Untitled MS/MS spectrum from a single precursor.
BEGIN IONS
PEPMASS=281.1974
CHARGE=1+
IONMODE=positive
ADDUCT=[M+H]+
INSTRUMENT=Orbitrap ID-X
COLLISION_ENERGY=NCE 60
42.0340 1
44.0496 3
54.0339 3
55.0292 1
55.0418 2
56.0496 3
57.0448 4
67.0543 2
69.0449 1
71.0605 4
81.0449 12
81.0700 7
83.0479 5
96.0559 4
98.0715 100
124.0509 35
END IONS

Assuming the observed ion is [M+H]+, M is 281.1974 - 1.0073 = 280.1901 Da.
Neutral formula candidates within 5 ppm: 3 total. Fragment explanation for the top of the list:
C14H24N4O2 +0.7 ppm, 100%
C11H25FN4O3 -3.4 ppm, 9%
C9H25ClN8 +3.8 ppm, 28%
Most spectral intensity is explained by C14H24N4O2; it sits at +0.7 ppm with RDBE 5.
Observed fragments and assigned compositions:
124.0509 C5H6N3O+, loss of C9H19NO
98.0715 C4H8N3+, loss of C10H17NO2
96.0559 C4H6N3+, loss of C10H19NO2
83.0479 C3H5N3+, loss of C11H20NO2
81.0700 C6H9+, loss of C8H16N4O2
81.0449 C4H5N2+, loss of C10H20N2O2
71.0605 C3H7N2+, loss of C11H18N2O2
56.0496 C3H6N+, loss of C11H19N3O2
54.0339 C3H4N+, loss of C11H21N3O2
Conclusion: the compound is Cn1nccc1NC(=O)NC(C)(CO)C1CCCCC1, formula C14H24N4O2.
